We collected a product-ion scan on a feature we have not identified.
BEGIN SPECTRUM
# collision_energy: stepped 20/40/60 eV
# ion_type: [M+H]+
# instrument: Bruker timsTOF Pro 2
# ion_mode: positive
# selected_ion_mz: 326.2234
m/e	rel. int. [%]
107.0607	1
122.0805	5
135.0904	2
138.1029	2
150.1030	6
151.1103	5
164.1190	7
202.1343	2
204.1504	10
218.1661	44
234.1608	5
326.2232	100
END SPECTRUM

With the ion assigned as [M+H]+, the free molecule has mass 326.2234 - 1.0073 = 325.2161.
Of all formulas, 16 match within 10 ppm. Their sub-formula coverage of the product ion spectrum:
C20H27N3O +2.2 ppm, 94%
C15H33FNO3P -6.4 ppm, 95%
C13H24FN9 +6.9 ppm, 94%
The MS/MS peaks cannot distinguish C20H27N3O from C15H33FNO3P. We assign C20H27N3O (+2.2 ppm error, RDBE 9).
Explained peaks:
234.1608 C13H20N3O+, loss of toluene (C7H8)
218.1661 C13H20N3+, loss of C7H8O
204.1504 C12H18N3+, loss of C8H10O
164.1190 C9H14N3+, loss of C11H14O
151.1103 C10H15O+, loss of C10H13N3
150.1030 C8H12N3+, loss of C12H16O
The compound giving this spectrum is {3-benzyl-1-[2-(propan-2-yl)pyrimidin-4-yl]piperidin-3-yl}methanol, C20H27N3O, SMILES CC(C)c1nccc(N2CCCC(CO)(Cc3ccccc3)C2)n1.
